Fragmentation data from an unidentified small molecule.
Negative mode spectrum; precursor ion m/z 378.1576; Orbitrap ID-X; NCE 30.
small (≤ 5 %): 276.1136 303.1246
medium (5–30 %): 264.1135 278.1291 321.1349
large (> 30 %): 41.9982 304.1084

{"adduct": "[M-H]-", "neutral_mass": "379.1644", "precursor_ion": "C20H20N5O3-", "fragments": "321.1349 C18H17N4O2-, 304.1084 C18H14N3O2-, 278.1291 C17H16N3O-, 264.1135 C16H14N3O-, 41.9982 CNO-", "diagnostic_ions": "41.9982 = cyanate", "formula": "C20H21N5O3", "rdbe": "13", "groups": "amide; imide; urea; benzene ring; pyrazole; pyrimidine", "smiles": "CNC(=O)NC(=O)Cn1c2c(c(=O)n3nc(-c4cccc(C)c4)cc13)CCC2"}
